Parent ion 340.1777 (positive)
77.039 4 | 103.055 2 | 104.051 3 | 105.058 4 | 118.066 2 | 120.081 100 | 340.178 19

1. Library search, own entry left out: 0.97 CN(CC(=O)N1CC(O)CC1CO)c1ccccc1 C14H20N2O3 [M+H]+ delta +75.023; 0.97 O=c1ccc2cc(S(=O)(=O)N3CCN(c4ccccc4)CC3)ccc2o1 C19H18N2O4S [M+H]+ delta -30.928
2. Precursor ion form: [M+H]+
3. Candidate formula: C18H21N5O2
4. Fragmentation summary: 120.081 C8H10N+, 105.058 C7H7N+, 77.039 C6H5+
5. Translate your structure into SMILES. Cc1nc(C#N)c(N2CCN(C(=O)CN(C)c3ccccc3)CC2)o1
6. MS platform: Bruker timsTOF Pro 2
7. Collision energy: stepped 20/40/60 eV
8. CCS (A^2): 178.1
